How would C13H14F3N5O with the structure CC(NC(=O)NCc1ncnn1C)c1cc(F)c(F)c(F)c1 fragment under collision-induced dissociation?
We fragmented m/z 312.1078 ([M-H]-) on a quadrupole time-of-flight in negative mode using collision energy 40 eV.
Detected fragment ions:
| m/z | Abundance |
| --- | --- |
| 131.0109 | 100 |
| 185.0089 | 41 |
| 111.0048 | 32 |
| 82.0418 | 8 |
| 200.0329 | 6 |
| 90.9990 | 2 |
